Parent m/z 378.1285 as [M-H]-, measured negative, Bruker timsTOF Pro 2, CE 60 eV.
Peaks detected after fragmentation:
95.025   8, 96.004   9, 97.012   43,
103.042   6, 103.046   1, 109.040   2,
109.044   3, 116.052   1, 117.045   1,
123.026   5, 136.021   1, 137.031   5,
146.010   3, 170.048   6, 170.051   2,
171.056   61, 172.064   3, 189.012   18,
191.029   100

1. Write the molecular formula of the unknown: C21H21N3O2S
2. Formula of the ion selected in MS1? C21H20N3O2S-
3. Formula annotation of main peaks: 191.029 C9H7N2OS-; 189.012 C9H5N2OS-; 103.042 C7H5N-
4. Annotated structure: O=C(COc1ncnc2sc3c(c12)CCC3)NC1CCCc2ccccc21
